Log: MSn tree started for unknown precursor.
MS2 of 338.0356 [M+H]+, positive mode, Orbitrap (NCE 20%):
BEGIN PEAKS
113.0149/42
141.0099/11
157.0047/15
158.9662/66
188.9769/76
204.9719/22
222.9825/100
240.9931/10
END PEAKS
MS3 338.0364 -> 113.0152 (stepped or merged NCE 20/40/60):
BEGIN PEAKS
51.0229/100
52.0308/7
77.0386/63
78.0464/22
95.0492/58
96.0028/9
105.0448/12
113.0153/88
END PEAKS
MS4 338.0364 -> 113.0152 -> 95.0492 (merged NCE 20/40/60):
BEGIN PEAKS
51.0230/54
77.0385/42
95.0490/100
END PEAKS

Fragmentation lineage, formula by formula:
C14H13ClN3O3S+ -(C8H7N3O3S)-> C6H6Cl+
FORMULA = C14H12ClN3O3S
SMILES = COc1ccc(Cl)cc1S(=O)(=O)n1nnc2cc(C)ccc21
